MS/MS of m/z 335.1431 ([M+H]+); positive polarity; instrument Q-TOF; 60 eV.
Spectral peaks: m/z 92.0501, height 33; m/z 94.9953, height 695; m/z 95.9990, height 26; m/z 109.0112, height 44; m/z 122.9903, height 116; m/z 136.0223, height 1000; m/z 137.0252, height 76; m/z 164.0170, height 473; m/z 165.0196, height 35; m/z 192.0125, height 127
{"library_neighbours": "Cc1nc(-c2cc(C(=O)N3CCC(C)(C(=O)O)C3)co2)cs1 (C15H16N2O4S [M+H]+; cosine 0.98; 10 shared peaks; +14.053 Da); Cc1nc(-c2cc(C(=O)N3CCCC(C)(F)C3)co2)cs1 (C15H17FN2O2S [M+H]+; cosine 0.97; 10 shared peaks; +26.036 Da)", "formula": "C17H22N2O3S", "groups": "amide, alcohol, pyrrolidine, furan, thiazole", "smiles": "CCCC1(CO)CCN(C(=O)c2coc(-c3csc(C)n3)c2)C1"}
